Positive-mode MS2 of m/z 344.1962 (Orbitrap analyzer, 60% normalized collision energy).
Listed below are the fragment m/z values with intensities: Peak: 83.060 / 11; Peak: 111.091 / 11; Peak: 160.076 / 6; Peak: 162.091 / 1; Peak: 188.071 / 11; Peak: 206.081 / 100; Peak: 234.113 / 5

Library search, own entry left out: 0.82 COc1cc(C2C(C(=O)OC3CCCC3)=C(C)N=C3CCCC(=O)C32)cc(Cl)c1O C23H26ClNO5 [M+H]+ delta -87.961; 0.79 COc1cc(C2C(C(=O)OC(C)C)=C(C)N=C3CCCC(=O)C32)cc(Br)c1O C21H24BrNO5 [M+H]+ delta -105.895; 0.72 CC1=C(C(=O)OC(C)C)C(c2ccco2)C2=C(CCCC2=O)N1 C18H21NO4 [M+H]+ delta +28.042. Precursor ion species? [M+H]+. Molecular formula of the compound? C19H25N3O3. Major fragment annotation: 206.081 C11H12NO3+, 188.071 C11H10NO2+, 160.076 C10H10NO+, 111.091 C6H11N2+, 83.060 C4H7N2+. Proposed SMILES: CCOC(=O)C1=C(C)NC2=C(C(=O)CCC2)C1c1cnn(CC)c1C. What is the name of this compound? ethyl 4-(1-ethyl-5-methyl-1H-pyrazol-4-yl)-2-methyl-5-oxo-1,4,5,6,7,8-hexahydro-3-quinolinecarboxylate.
